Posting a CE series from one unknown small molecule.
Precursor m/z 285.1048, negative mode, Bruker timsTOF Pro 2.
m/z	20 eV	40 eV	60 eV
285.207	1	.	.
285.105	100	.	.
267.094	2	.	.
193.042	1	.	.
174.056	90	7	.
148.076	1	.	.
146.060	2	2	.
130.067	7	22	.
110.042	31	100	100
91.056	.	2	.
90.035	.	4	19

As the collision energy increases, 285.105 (C16H14FN2O2-) gives way to 110.042 (C6H5FN-) as the dominant ion.
Adduct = [M-H]-
Fragments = 174.056 C10H8NO2-; 130.067 C9H8N-; 110.042 C6H5FN-; 90.035 C6H4N-
Formula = C16H15FN2O2
Smiles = c1(C(=O)NCC(=O)Nc2ccc(F)cc2)ccc(C)cc1
